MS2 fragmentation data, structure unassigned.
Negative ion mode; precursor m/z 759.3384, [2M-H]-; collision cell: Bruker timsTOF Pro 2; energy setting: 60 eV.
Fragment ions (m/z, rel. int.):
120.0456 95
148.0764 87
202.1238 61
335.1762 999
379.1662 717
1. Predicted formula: C22H24N2O4
2. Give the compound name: 4-{2-[(1-benzoylpiperidin-4-yl)carbamoyl]ethyl}benzoic acid
3. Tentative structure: O=C(CCc1ccc(C(=O)O)cc1)NC1CCN(C(=O)c2ccccc2)CC1
